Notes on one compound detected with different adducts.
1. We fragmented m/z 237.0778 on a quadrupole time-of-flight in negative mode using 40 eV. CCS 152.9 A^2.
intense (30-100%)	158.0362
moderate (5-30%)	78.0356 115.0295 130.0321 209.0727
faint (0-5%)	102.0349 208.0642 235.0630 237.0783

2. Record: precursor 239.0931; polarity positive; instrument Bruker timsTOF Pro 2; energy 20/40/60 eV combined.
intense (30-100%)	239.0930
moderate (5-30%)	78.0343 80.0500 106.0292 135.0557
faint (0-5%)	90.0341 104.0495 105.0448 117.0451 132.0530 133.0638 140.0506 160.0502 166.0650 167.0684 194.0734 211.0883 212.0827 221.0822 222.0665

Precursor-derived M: 238.0851 from 237.0778 as [M-H]-; 238.0858 from 239.0931 as [M+H]+.
FORMULA: C13H10N4O
FRAGMENTS: from the [M-H]- precursor, 158.0362 C8H4N3O-, 115.0295 C7H3N2-, 78.0356 C5H4N-
SMILES: N(C(=O)c1cccnc1)c1ccc2cn[nH]c2c1
